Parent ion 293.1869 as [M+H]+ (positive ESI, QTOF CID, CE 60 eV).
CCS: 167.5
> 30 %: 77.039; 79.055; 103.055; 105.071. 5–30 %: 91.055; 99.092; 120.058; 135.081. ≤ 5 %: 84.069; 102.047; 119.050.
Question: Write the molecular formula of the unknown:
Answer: C16H24N2O3
Question: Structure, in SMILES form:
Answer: COC(=O)CN1CCN(C(C)c2ccccc2OC)CC1
Question: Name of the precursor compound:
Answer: methyl 2-{4-[1-(2-methoxyphenyl)ethyl]piperazin-1-yl}acetate
